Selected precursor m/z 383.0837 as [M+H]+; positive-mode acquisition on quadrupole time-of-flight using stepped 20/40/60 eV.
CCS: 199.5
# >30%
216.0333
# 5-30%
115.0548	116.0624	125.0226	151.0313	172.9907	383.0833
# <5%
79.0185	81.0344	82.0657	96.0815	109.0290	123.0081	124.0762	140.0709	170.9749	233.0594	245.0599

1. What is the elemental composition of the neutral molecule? C17H19ClN2O4S
2. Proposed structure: Cc1oc(C(=O)NC2CC2c2cccc(Cl)c2)cc1S(=O)(=O)N(C)C
